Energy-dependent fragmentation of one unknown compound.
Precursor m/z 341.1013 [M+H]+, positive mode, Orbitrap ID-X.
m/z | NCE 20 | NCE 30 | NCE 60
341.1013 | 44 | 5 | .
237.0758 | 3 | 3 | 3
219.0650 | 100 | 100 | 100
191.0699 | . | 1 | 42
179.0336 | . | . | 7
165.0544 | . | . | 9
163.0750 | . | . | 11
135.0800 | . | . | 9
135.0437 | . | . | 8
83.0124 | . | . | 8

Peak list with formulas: 219.0650 C12H11O4+; 191.0699 C11H11O3+; 163.0750 C10H11O2+
From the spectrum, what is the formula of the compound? C19H16O6
Origin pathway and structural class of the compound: Polyketides; Chromanes
Name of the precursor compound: Methylophiopogonone A
Identify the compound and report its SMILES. Cc1c(O)c(C)c2occ(Cc3ccc4c(c3)OCO4)c(=O)c2c1O
Most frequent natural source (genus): Ophiopogon
